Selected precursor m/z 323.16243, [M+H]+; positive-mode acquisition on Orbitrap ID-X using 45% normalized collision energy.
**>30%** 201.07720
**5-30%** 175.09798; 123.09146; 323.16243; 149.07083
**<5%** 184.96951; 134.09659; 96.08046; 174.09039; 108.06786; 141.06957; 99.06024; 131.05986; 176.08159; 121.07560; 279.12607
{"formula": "C17H18N6O", "smiles": "CC(C)c1ncncc1C(=O)Nc1cccc(-c2nncn2C)c1"}
